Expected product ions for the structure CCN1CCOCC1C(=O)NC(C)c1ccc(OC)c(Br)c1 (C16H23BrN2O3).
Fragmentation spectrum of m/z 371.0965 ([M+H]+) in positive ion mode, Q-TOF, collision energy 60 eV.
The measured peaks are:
High [>30%]: 114.0921 [C6H12NO+] / 119.0499 / 134.0735 [C9H10O+]. Mid [5-30%]: 84.0819 [C5H10N+] / 91.0550 [C7H7+] / 104.0631 [C8H8+] / 212.9914 [C9H10BrO+]. Low [<5%]: 78.0470 [C6H6+] / 86.0972 [C5H12N+] / 197.9682 [C8H7BrO+].
Ion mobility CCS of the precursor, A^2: 182.2
